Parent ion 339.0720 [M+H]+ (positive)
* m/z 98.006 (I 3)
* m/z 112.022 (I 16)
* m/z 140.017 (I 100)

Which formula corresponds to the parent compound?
C14H12F2N4O2S
Determine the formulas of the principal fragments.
112.022 C5H6NS+, 98.006 C4H4NS+
Please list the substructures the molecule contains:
pyridine; thiazole
Annotation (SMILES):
FC(F)COc1ncccc1-c1noc(CCc2nccs2)n1
Instrument:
Orbitrap ID-X
Collision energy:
30% (normalized)
